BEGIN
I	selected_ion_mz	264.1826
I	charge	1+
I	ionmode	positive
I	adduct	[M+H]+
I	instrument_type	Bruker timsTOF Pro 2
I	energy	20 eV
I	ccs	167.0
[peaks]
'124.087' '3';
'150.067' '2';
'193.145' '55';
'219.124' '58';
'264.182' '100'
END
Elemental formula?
C13H21N5O
What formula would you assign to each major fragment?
219.124 C11H15N4O+, 193.145 C10H17N4+
Notes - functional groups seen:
urea, pyrrolidine, pyrimidine
Best-matching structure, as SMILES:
Cc1cc(NC2CCN(C(=O)NCC)C2)nc(C)n1
Compound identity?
3-[(2,6-dimethylpyrimidin-4-yl)amino]-N-ethylpyrrolidine-1-carboxamide
